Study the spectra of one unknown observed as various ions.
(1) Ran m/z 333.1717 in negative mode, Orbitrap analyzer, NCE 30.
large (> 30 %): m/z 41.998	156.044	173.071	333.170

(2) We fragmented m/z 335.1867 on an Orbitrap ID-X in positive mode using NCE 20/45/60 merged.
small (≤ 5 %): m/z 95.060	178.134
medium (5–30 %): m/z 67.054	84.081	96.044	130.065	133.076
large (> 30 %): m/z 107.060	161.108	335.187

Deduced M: 334.1790 from 333.1717 as [M-H]-, 334.1794 from 335.1867 as [M+H]+.
Formula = C20H22N4O
Fragments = from the [M-H]- precursor, 41.998 CNO-
Smiles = N#Cc1ccc(CCC(=O)NCC2CCCN2c2ccccn2)cc1
